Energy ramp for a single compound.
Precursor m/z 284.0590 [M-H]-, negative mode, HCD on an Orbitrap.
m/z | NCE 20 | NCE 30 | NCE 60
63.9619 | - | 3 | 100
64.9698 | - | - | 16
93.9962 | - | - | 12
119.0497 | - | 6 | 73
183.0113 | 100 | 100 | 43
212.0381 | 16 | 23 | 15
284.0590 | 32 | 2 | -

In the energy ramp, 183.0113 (C8H7O3S-) starts as the base peak and 63.9619 (O2S-) ends as it.
Question: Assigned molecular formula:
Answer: C12H15NO5S
Question: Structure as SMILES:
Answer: CC(C(=O)O)N(C)S(=O)(=O)c1ccc2c(c1)CCO2
